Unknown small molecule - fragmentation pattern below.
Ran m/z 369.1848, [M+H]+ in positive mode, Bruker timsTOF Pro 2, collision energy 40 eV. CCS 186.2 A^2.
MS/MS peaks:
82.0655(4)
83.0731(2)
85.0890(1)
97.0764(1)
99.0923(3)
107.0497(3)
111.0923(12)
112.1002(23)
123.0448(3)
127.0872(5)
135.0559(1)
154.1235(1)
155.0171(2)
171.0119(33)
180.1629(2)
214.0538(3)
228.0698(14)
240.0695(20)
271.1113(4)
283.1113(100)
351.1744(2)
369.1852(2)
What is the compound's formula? C18H28N2O4S. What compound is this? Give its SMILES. OC1(CCN2CCCN(S(=O)(=O)c3ccc(OC)cc3)CC2)CCC1. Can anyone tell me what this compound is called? 1-{2-[4-(4-methoxybenzenesulfonyl)-1,4-diazepan-1-yl]ethyl}cyclobutan-1-ol.
